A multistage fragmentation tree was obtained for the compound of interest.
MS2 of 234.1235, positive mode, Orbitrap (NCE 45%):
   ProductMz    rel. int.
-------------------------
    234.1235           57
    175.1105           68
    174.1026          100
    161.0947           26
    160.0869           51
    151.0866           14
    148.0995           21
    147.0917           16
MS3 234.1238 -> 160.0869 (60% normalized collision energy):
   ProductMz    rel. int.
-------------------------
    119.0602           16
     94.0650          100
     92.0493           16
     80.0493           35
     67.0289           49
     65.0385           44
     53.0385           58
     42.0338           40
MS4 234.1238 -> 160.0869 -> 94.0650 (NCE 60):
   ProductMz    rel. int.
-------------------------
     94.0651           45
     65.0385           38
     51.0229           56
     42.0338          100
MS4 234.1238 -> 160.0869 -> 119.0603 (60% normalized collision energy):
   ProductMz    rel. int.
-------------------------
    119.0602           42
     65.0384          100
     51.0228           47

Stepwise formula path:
C12H16N3O2+ -(C3H6O2)-> C9H10N3+ -(C2H3N)-> C7H7N2+
ADDUCT: [M+H]+
FORMULA: C12H15N3O2
SMILES: Cc1cc2nc(C)c(CCC(=O)O)c(C)n2n1
